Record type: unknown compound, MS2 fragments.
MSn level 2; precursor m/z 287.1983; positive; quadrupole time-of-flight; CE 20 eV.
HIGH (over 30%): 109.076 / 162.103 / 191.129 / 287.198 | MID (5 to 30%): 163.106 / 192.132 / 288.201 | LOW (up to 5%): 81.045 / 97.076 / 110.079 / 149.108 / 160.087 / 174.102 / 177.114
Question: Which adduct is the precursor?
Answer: [M+H]+
Question: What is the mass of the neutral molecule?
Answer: 286.1906
Question: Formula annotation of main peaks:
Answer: 191.129 C10H15N4+; 162.103 C9H12N3+; 109.076 C6H9N2+
Question: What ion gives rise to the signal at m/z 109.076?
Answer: C6H9N2+
Question: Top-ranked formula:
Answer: C15H22N6
Question: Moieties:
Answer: secondary amine, pyrrolidine, imidazole
Question: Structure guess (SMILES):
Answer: CCn1ccnc1CNCC1CCCN1c1cccnn1
